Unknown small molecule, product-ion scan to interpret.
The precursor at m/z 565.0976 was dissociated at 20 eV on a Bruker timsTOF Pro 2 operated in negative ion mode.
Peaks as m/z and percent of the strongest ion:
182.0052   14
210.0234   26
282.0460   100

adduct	[2M-H]-
formula	C12H13NO5S
smiles	CN(CCC(=O)O)S(=O)(=O)c1cccc2ccoc12
